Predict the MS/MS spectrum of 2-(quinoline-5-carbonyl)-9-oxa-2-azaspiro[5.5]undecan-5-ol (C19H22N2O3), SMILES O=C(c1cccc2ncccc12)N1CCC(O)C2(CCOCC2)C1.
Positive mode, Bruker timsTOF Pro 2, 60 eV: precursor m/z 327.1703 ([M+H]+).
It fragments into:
m/z 77.040 / 8 | 102.047 / 2 | 103.055 / 16 | 128.050 / 12 | 129.058 / 36 | 130.066 / 94 | 158.061 / 100.
Ion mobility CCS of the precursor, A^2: 179.8
